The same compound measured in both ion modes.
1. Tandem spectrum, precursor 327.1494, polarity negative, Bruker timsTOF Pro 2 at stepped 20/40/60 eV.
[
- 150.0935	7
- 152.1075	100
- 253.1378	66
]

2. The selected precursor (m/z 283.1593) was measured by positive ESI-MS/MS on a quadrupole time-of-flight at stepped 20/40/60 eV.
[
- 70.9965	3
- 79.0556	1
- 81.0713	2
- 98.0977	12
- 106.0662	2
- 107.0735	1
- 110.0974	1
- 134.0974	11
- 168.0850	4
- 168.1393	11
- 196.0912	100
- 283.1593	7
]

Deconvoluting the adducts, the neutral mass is 282.1512 from 327.1494 as [M+HCOO]-; 282.1520 from 283.1593 as [M+H]+.
{"formula": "C13H22N4OS", "fragments": "from the [M+HCOO]- precursor, 152.1075 C9H14NO-, 150.0935 C9H12NO-", "smiles": "CCCNC(=O)C1(NCc2csnn2)CCCCC1", "name": "N-propyl-1-{[(1,2,3-thiadiazol-4-yl)methyl]amino}cyclohexane-1-carboxamide"}
